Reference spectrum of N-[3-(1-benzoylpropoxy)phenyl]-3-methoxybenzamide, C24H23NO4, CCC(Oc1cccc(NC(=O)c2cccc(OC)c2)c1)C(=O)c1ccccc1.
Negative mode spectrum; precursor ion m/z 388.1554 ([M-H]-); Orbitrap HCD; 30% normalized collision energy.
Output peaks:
big peaks (over 30%) at m/z 241.0735 [C14H11NO3-].
mid-size peaks (5 to 30%) at m/z 134.0241 [C7H4NO2-] 151.0392 240.0657 [C14H10NO3-] 242.0810 [C14H12NO3-] 359.1155 [C22H17NO4-] 388.1553 [C24H22NO4-].
